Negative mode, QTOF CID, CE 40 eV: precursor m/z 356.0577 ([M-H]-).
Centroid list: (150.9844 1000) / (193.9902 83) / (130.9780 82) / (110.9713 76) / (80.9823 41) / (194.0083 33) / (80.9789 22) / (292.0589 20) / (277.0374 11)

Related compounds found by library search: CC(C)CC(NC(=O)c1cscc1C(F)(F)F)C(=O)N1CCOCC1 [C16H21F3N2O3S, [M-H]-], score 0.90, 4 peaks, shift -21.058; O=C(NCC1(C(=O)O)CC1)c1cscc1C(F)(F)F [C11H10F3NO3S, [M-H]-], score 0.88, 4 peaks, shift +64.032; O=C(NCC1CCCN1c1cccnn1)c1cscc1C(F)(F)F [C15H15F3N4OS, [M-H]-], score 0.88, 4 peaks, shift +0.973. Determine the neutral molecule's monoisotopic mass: 357.0646. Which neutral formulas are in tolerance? C16H14F3NO3S (+0.9 ppm), C11H18ClF2N5S2 (-2.9 ppm), C9H14F6N3O3P (-7.6 ppm); 123 CHNOPSFCl formulas within 10 ppm. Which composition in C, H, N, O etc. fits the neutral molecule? C16H14F3NO3S. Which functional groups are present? carboxylic acid; amide; benzene ring; thiophene; trifluoromethyl. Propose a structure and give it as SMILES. N(CC(C)(C(=O)O)c1ccccc1)C(=O)c1cscc1C(F)(F)F.
